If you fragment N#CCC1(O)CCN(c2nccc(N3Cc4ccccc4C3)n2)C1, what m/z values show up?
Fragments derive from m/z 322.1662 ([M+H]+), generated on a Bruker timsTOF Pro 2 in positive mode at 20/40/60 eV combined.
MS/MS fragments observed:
dominant, > 30 %: 322.167 [C18H20N5O+]
intermediate, 5–30 %: 196.087 [C12H10N3+] 225.114 [C13H13N4+] 263.130 [C16H15N4+] 281.141 [C16H17N4O+] 304.157 [C18H18N5+]
minor, ≤ 5 %: 91.055 [C7H7+] 105.070 [C8H9+] 118.066 [C8H8N+] 169.077 277.146 [C17H17N4+]
